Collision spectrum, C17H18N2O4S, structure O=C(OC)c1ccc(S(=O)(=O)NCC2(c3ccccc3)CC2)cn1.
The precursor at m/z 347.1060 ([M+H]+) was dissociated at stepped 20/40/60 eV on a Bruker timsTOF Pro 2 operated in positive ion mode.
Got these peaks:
mz,intensity,formula
78.0338,26,C5H4N+
91.0545,19,C7H7+
103.0546,16,C8H7+
131.0860,13,C10H11+
146.0969,19,C10H12N+
157.0071,92,C5H5N2O2S+
185.0021,34,C6H5N2O3S+
194.0953,18,
217.0281,48,
259.0547,11,C13H11N2O2S+
315.0795,12,C16H15N2O3S+
347.1064,100,C17H19N2O4S+
CCS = 173.2
